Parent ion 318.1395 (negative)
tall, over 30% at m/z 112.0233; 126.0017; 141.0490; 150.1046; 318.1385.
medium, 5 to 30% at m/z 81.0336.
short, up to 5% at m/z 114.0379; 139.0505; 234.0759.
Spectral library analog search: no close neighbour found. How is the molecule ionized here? [M-H]-. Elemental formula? C15H21N5OS. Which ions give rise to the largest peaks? 150.1046 C8H12N3-, 141.0490 C6H9N2S-, 112.0233 C5H6NS-. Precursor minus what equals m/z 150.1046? C7H8N2OS. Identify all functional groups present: urea; pyrazole; thiazole. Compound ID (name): 3-[1-(1-cyclopropylethyl)-1H-pyrazol-4-yl]-1-[(2,4-dimethyl-1,3-thiazol-5-yl)methyl]urea. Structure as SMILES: Cc1nc(C)c(CNC(=O)Nc2cnn(C(C)C3CC3)c2)s1. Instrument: Bruker timsTOF Pro 2. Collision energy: 20 eV. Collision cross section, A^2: 187.2.
